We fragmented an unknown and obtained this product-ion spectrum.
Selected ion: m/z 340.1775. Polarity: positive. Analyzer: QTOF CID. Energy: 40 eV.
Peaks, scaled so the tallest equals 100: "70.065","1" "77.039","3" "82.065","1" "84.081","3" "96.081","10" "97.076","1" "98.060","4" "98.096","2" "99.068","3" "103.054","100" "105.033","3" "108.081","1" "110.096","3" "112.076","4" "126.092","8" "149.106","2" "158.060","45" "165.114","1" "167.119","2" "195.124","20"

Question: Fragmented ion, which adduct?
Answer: [M+H]+
Question: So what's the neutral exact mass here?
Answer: 339.1695
Question: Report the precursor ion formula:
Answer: C18H22N5O2+
Question: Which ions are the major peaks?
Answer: 195.124 C9H15N4O+; 158.060 C10H8NO+; 126.092 C7H12NO+; 112.076 C6H10NO+; 110.096 C7H12N+; 98.060 C5H8NO+; 96.081 C6H10N+
Question: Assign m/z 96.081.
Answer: C6H10N+
Question: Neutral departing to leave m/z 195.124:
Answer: C9H7NO
Question: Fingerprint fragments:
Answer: 84.081 = tetrahydropyridinium (piperidine type), 77.039 = phenyl
Question: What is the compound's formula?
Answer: C18H21N5O2
Question: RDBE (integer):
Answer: 11
Question: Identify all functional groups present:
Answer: alcohol; tertiary amine; benzene ring; piperidine
Question: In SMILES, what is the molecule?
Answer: c1ccccc1-c1cnc(CN2CCCC(O)(Cn3ccnn3)C2)o1
